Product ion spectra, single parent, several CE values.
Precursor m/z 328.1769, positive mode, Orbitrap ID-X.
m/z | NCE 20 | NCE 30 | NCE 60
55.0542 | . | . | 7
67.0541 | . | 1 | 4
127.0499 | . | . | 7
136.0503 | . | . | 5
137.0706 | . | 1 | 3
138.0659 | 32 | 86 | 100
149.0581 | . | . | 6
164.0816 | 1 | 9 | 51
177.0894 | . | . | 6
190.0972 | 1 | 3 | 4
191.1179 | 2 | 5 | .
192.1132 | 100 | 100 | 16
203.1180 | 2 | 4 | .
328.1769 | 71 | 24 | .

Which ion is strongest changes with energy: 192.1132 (C10H14N3O+) at the low end, 138.0659 (C6H8N3O+) at the high end.
Q: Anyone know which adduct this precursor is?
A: [M+H]+
Q: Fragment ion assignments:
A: 192.1132 C10H14N3O+, 164.0816 C8H10N3O+, 138.0659 C6H8N3O+
Q: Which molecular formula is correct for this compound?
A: C17H21N5O2
Q: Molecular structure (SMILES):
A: COc1cnc(N2CCC(COc3ccc(C4CC4)nn3)C2)nc1
